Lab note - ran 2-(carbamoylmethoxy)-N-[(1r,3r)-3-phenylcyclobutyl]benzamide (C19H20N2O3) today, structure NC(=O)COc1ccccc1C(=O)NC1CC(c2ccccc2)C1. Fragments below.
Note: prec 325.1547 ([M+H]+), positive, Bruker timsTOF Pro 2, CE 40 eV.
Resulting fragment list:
84.081 2
91.055 5
93.034 2
121.030 100
131.087 7
150.056 5
Ion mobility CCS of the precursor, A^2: 185.0
